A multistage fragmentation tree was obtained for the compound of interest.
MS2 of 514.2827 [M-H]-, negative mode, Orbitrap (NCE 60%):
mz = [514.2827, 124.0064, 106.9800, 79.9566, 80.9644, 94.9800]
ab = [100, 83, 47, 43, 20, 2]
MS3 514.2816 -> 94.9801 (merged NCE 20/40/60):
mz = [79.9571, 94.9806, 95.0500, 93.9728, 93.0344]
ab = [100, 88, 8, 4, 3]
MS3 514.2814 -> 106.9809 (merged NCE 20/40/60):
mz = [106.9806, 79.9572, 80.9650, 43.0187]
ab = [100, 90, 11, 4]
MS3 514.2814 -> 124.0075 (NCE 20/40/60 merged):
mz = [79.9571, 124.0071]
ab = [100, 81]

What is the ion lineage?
C26H44NO7S- -(C25H41NO4)-> CH3O3S-
C26H44NO7S- -(C24H41NO4)-> C2H3O3S-
C26H44NO7S- -(C24H38O4)-> C2H6NO3S-
{"formula": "C26H45NO7S", "class": "Lipids and lipid-like molecules / Steroids and steroid derivatives", "np_class": "Terpenoids; Steroids; Cholane steroids", "smiles": "CC(CCC(=O)NCCS(=O)(=O)O)C1CCC2C3C(O)CC4CC(O)CCC4(C)C3CC(O)C12C", "reported_from": "Homo sapiens"}
